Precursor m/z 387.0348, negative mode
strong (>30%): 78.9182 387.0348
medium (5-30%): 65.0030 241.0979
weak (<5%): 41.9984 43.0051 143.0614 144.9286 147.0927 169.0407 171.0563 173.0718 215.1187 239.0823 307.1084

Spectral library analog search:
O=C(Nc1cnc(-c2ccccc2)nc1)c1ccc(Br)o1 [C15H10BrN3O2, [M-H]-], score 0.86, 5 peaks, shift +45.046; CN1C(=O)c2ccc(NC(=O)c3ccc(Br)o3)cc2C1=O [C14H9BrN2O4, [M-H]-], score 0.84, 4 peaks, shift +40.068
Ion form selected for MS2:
[M-H]-
Chemical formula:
C18H17BrN2O3
Identify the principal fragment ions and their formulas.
241.0979 C14H13N2O2-, 78.9182 Br-, 65.0030 C4HO-
Which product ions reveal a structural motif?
78.9182 = bromide
How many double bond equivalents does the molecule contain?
11
Give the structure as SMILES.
O=C(Nc1ccc2c(c1)N(C(=O)C1CC1)CCC2)c1ccc(Br)o1
Instrument:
Orbitrap ID-X, MSn scans merged into one pseudo-MS2
Energy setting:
merged NCE 20/30/40/60
